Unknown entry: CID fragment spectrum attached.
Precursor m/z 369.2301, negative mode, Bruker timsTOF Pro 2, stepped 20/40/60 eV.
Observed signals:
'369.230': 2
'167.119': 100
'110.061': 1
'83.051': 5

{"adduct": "[M-H]-", "formula": "C21H30N4O2", "rdbe": "9", "groups": "amide, aniline nitrogen, urea, benzene ring, piperidine", "smiles": "CN1CCC(CNC(=O)N2CCCC(C(=O)NC3CC3)C2)c2ccccc21"}
